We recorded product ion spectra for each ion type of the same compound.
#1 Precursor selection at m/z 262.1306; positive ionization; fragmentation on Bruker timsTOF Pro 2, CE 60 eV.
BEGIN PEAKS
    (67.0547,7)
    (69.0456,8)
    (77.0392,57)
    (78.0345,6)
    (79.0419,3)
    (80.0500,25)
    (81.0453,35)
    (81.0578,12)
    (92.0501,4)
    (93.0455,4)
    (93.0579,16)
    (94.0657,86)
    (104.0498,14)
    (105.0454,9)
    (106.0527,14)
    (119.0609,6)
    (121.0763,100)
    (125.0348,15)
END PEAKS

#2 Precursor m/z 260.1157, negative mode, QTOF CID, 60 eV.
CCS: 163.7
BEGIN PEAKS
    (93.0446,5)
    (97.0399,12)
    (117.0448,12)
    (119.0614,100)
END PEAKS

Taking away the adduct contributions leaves 261.1233 from 262.1306 as [M+H]+, 261.1230 from 260.1157 as [M-H]-.
Molecular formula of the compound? C12H15N5O2
Label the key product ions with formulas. from the [M+H]+ precursor, 121.0763 C7H9N2+; 94.0657 C6H8N+; 93.0579 C6H7N+; 81.0453 C4H5N2+; 80.0500 C5H6N+
Which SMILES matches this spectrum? Cn1cc(C(=O)NC2CCCc3cn[nH]c32)[nH]c1=O
